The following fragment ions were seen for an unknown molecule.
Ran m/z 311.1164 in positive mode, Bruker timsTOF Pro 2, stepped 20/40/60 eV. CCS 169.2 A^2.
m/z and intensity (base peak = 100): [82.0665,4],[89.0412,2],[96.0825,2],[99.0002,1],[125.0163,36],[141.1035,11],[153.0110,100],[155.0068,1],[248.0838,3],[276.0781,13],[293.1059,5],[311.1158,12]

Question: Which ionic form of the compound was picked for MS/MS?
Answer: [M+H]+
Question: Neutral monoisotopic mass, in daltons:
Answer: 310.1084
Question: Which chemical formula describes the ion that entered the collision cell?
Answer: C15H20ClN2O3+
Question: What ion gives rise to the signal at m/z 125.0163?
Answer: C7H6Cl+
Question: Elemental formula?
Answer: C15H19ClN2O3
Question: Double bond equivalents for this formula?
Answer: 7
Question: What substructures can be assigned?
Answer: amide, alcohol, benzene ring, piperidine, aryl chloride
Question: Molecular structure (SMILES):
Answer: Cc1cc(Cl)ccc1C(=O)N1CCCC(O)(CC(N)=O)C1
Question: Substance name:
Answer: 2-[1-(4-chloro-2-methylbenzoyl)-3-hydroxypiperidin-3-yl]acetamide
